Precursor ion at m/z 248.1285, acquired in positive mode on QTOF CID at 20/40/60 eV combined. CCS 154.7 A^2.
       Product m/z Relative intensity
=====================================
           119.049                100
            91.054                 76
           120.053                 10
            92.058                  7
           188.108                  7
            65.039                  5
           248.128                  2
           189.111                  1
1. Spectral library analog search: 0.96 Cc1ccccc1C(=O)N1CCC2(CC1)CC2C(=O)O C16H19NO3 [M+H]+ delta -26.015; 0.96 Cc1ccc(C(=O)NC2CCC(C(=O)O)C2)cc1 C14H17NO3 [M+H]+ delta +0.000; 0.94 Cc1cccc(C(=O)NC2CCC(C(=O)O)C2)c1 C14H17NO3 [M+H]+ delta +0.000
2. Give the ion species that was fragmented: [M+H]+
3. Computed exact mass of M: 247.1208
4. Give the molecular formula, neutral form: C14H17NO3
5. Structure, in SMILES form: COC(=O)C1CCCN1C(=O)c1cccc(C)c1
